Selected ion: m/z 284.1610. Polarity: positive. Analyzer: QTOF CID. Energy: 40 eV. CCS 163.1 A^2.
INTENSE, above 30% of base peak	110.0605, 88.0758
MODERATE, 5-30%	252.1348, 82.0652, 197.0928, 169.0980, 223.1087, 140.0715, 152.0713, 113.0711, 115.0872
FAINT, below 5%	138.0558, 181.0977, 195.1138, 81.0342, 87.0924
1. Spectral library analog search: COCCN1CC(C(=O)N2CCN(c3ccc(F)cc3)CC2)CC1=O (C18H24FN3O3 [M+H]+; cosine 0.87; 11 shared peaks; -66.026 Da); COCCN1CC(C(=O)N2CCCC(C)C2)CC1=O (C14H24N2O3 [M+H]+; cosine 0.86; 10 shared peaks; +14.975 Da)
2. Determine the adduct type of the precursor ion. [M+H]+
3. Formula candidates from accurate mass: C13H27ClFNS (+0.2 ppm), C13H21N3O4 (+1.8 ppm), C10H22FN3O5 (-2.2 ppm), C11H26NO5P (-4.0 ppm), C12H26ClNO4 (-4.6 ppm); 16 CHNOPSFCl formulas within 10 ppm
4. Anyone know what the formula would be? C13H21N3O4
5. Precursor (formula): C13H22N3O4+
6. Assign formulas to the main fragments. 252.1348 C12H18N3O3+; 223.1087 C11H15N2O3+; 197.0928 C9H13N2O3+; 169.0980 C8H13N2O2+; 140.0715 C7H10NO2+; 110.0605 C6H8NO+; 88.0758 C4H10NO+; 82.0652 C5H8N+
7. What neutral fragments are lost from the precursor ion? CH4O (methanol) to 252.1348
8. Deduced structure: COCCN1CC(C(=O)N2CCCNC(=O)C2)CC1=O
